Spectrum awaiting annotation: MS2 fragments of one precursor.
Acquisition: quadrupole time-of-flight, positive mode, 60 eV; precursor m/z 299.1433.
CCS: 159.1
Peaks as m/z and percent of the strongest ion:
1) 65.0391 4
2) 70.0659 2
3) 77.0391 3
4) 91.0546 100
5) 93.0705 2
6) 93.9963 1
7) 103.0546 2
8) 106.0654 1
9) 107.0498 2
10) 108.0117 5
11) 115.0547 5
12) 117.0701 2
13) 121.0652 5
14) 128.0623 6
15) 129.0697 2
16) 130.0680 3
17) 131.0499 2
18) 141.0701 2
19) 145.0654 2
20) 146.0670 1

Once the [M+H]+ adduct is accounted for, M = 299.1433 - 1.0073 = 298.1360 Da.
Mass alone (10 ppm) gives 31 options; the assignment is C14H22N2O3S, error +3.1 ppm, RDBE 5.
What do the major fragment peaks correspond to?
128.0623 C10H8+, loss of C4H15N2O3S
121.0652 C8H9O+, loss of C6H14N2O2S
115.0547 C9H7+, loss of C5H16N2O3S
108.0117 C2H6NO2S+, loss of C12H17NO
91.0546 C7H7+, loss of C7H16N2O3S; benzyl/tropylium
77.0391 C6H5+, loss of C8H18N2O3S; phenyl
65.0391 C5H5+, loss of C9H18N2O3S
Substructure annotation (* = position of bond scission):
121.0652 *Cc1ccccc1OC
108.0117 *S(=O)(=O)N(C)C
91.0546 *Cc1ccccc1*
77.0391 *c1ccccc1*
Match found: C14H22N2O3S / COc1ccccc1CC1CCCN1S(=O)(=O)N(C)C
